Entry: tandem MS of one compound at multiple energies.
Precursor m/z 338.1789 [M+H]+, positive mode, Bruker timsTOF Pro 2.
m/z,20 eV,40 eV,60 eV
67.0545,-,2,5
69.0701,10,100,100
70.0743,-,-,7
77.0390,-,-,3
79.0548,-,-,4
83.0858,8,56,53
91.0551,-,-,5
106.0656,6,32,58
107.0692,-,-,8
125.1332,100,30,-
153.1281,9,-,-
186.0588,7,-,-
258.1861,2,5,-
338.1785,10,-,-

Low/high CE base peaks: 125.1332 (C9H17+) / 69.0701 (C5H9+).
fragments	125.1332 C9H17+, 106.0656 C7H8N+, 83.0858 C6H11+, 69.0701 C5H9+
formula	C18H27NO3S
smiles	CC1CC(C(=O)Nc2ccccc2CS(C)(=O)=O)CC(C)(C)C1
name	N-[2-(methanesulfonylmethyl)phenyl]-3,3,5-trimethylcyclohexane-1-carboxamide
